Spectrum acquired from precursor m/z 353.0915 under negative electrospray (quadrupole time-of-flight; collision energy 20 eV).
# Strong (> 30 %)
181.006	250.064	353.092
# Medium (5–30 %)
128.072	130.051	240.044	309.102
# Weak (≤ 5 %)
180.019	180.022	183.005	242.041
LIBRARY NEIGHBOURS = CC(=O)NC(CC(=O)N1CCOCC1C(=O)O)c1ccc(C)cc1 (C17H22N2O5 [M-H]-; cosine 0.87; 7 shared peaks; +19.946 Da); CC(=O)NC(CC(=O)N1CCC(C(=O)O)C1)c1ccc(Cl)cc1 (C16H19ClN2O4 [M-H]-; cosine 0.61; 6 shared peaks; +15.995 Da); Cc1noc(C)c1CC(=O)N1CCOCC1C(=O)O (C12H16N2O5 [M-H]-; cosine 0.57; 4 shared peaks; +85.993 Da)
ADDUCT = [M-H]-
FORMULA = C16H19ClN2O5
PRECURSOR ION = C16H18ClN2O5-
FRAGMENTS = 250.064 C13H13ClNO2-, 240.044 C11H11ClNO3-, 130.051 C5H8NO3-
SMILES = CC(=O)NC(CC(=O)N1CCOCC1C(=O)O)c1ccc(Cl)cc1
